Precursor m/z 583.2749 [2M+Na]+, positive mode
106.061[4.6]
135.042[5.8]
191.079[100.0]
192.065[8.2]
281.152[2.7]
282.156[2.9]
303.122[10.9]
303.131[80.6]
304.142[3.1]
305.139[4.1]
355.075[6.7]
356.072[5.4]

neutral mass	280.1423
formula	C14H20N2O4
rdbe	6
smiles	Cc1noc(C)c1C(C)C(=O)NC(C)(C(=O)O)C1CC1
instrument	Bruker timsTOF Pro 2
collision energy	40 eV
ccs	228.3
